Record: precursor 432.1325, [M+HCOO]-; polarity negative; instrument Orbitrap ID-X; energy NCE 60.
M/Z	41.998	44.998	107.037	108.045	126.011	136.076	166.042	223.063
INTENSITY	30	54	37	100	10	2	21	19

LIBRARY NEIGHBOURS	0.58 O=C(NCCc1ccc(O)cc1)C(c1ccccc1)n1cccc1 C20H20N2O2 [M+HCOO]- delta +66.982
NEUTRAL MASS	387.1350
FORMULA	C20H22ClN3O3
FRAGMENTS	223.063 C11H12ClN2O-; 108.045 C6H6NO-; 41.998 CNO-
DIAGNOSTIC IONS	41.998 = cyanate
SMILES	CCOc1ccccc1NC(=O)NCC1CC(=O)N(c2ccc(Cl)cc2)C1
